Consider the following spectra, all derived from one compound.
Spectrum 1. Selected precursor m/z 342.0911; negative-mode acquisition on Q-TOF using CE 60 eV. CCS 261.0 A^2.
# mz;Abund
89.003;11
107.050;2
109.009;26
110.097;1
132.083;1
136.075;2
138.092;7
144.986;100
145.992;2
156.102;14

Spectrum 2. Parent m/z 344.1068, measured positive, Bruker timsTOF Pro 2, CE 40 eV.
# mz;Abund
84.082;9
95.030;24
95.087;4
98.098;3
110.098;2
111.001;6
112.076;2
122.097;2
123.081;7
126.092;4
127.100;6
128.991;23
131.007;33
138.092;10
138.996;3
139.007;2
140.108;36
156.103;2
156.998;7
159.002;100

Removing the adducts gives 343.0984 from 342.0911 as [M-H]-, 343.0995 from 344.1068 as [M+H]+.
Formula	C16H19ClFNO4
Fragments	from the [M-H]- precursor, 156.102 C8H14NO2-, 144.986 C6H3ClFO-, 138.092 C8H12NO-, 109.009 C6H2FO-, 89.003 C6HO-
Smiles	O=C(O)CCC1CCCCN1C(=O)COc1ccc(F)cc1Cl
